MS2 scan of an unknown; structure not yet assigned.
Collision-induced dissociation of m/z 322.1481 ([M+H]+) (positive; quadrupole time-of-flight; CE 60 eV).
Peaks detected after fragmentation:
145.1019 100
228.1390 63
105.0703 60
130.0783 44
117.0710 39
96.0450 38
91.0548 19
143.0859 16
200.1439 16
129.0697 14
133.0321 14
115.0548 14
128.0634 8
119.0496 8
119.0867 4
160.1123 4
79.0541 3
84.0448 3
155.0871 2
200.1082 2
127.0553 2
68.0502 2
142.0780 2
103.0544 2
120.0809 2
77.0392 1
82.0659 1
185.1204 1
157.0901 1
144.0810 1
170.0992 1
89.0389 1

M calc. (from [M+H]+): 322.1481 - 1.0073 = 321.1408 Da
Taking C17H23NO3S from the 31 candidates at 10 ppm (+3.0 ppm error, RDBE 7).
Assign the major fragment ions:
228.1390 C15H18NO+, loss of C2H6O2S
145.1019 C11H13+, loss of C6H11NO3S
130.0783 C10H10+, loss of C7H14NO3S
117.0710 C9H9+, loss of C8H15NO3S
105.0703 C8H9+, loss of C9H15NO3S
Verdict: Cc1ccccc1C1CCN(C(=O)CC2CCS(=O)(=O)C2)C1 (formula C17H23NO3S).
